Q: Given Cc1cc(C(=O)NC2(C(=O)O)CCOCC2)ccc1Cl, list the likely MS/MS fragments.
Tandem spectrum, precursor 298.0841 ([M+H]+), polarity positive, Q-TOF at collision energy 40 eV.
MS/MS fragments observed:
mz|rel_int|annotation
89.039|4|C7H5+
100.076|7|C5H10NO+
125.016|52|C7H6Cl+
153.011|100|C8H6ClO+
Collision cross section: 165.7
